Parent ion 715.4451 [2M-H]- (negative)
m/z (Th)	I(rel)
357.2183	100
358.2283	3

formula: C21H30N2O3
instrument: Bruker timsTOF Pro 2
collision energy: 20 eV
ccs: 265.8
